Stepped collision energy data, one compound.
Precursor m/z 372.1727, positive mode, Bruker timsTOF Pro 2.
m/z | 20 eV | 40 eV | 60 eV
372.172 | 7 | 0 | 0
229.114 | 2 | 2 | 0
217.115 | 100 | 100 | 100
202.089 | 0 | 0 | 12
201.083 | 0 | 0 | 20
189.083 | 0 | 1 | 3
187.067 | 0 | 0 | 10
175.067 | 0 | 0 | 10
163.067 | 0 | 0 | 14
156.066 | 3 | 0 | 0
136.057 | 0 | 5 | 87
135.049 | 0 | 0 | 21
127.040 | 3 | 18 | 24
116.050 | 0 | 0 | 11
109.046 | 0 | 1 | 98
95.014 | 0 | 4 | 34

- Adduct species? [M+H]+
- Dominant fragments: 217.115 C13H14FN2+; 201.083 C12H10FN2+; 175.067 C10H8FN2+; 163.067 C9H8FN2+; 127.040 C6H7O3+; 109.046 C7H6F+
- Give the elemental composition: C20H22FN3O3
- Report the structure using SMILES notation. COC(=O)C1(C(=O)N2CC(C)(C)C2c2nccn2-c2ccc(F)cc2)CC1
- Which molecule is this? methyl 1-{2-[1-(4-fluorophenyl)-1H-imidazol-2-yl]-3,3-dimethylazetidine-1-carbonyl}cyclopropane-1-carboxylate
